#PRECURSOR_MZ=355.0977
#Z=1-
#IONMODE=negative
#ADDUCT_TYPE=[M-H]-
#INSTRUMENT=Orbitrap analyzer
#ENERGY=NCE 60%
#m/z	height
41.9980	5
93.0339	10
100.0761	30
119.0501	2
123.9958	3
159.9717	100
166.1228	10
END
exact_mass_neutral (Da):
356.1058
Precursor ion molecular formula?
C17H21Cl2N2O2-
For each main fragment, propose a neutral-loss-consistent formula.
166.1228 C10H16NO-; 159.9717 C6H4Cl2N-; 100.0761 C5H10NO-; 93.0339 C6H5O-; 41.9980 CNO-
Which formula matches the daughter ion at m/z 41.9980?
CNO-
From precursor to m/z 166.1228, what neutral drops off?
C7H5Cl2NO
Motif-indicating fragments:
41.9980 = cyanate
Neutral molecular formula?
C17H22Cl2N2O2
What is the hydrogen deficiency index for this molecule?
7
Please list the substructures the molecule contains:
amide, benzene ring, piperidine, aryl chloride
Inferred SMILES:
CC(C)(C)C(=O)N1CCC(C(=O)Nc2ccc(Cl)c(Cl)c2)CC1
What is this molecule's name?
N-(3,4-dichlorophenyl)-1-(2,2-dimethylpropanoyl)piperidine-4-carboxamide
